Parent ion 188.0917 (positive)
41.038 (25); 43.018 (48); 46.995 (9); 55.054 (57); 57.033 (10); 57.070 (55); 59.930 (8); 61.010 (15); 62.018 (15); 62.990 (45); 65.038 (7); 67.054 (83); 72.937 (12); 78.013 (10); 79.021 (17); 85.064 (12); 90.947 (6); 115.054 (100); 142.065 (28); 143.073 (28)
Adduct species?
[M+H]+
Which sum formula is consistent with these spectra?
C8H13NO4
Which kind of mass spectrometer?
Orbitrap ID-X
CE:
NCE 60
